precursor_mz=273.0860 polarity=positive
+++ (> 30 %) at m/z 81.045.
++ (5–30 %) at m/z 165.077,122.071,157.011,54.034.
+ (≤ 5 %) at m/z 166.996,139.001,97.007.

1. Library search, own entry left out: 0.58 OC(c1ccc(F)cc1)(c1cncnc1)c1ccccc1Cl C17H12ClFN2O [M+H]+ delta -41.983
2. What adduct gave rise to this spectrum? [M+H]+
3. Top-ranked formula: C9H13ClN6O2
4. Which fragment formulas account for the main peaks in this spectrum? 165.077 C7H9N4O+, 122.071 C6H8N3+
5. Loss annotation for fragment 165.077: C2H5ClN2O
6. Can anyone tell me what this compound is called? Nimustine
7. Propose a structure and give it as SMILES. Cc1ncc(CNC(=O)N(CCCl)N=O)c(N)n1
8. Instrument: Orbitrap ID-X
9. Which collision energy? NCE 60%
